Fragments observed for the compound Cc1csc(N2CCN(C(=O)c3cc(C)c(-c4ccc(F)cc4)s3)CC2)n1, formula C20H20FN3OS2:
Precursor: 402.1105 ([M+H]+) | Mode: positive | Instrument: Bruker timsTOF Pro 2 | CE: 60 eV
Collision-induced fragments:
127.055 5
146.053 7
147.061 100
171.027 2
191.033 5
219.028 47
CCS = 196.2
